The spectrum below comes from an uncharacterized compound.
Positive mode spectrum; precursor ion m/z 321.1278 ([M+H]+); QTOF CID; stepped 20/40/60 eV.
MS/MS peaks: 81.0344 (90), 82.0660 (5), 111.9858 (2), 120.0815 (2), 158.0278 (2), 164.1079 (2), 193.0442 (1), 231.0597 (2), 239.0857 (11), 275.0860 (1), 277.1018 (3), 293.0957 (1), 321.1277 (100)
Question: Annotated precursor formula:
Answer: C16H21N2O3S+
Question: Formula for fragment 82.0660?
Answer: C5H8N+
Question: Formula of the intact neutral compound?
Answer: C16H20N2O3S
Question: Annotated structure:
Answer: CCOC(=O)c1csc(C2CCN(Cc3ccco3)CC2)n1
Question: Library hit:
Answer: ethyl 2-{1-[(furan-2-yl)methyl]piperidin-4-yl}-1,3-thiazole-4-carboxylate
